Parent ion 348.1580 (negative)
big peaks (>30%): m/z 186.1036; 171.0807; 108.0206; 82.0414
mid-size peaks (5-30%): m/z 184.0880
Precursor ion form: [M-H]-
MolecularFormula: C18H19N7O
Anyone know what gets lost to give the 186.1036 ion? C7H6N4O
Can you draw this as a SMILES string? Cc1ccccc1-c1cc(NC(=O)Nc2ccn(CCC#N)n2)n(C)n1
Instrument: Bruker timsTOF Pro 2
Which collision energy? 40 eV
CCS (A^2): 198.4
